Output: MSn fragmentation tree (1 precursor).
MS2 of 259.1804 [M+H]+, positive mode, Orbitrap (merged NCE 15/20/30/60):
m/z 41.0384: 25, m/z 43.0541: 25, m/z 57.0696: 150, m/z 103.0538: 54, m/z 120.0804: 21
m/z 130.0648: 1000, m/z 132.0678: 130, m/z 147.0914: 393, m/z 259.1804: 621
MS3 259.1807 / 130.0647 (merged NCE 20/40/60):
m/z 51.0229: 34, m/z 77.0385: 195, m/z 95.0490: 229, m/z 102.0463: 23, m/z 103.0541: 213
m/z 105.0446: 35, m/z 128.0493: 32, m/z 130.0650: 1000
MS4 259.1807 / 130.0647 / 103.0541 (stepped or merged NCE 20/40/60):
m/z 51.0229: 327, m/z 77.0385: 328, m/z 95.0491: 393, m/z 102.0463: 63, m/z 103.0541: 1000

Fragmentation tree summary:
C16H23N2O+, minus C7H15NO gives C9H8N+, minus CHN gives C8H7+
Anyone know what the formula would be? C16H22N2O
What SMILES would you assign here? C(CC(C)(C)C)C(=O)Nc1c(C)[nH]c2ccccc12
